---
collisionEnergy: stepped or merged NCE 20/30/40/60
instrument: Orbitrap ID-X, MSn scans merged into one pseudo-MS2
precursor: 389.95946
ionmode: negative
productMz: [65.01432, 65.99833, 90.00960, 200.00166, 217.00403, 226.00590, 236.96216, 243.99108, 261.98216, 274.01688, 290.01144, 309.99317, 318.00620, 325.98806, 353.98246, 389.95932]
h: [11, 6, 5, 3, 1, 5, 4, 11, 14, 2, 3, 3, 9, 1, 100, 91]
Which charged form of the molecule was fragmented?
[M-H]-
What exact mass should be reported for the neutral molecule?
390.9682
Precursor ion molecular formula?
C17H7Cl3N3O2-
Major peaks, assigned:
353.98246 C17H6Cl2N3O2-; 318.00620 C17H5ClN3O2-; 243.99108 C11H3ClN3O2-; 200.00166 C10H3ClN3-; 65.99833 C3NO-
Give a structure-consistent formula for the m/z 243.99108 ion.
C11H3ClN3O2-
What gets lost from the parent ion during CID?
ClH (hydrogen chloride) to 353.98246
Chemical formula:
C17H8Cl3N3O2
double_bond_equivalents:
14
Groups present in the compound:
nitrile, benzene ring, pyrimidine, aryl chloride
Can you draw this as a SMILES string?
N#CC(=C(O)c1ccc(Cl)cc1Cl)c1nc2cc(Cl)ccc2c(=O)[nH]1
Give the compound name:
Ciliobrevin D
